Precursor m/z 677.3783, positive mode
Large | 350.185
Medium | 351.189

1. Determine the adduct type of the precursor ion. [2M+Na]+
2. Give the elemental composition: C19H25N3O2
3. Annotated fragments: 350.185 C19H25N3NaO2+
4. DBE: 9
5. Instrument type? Bruker timsTOF Pro 2
6. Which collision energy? 60 eV
7. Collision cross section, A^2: 265.1
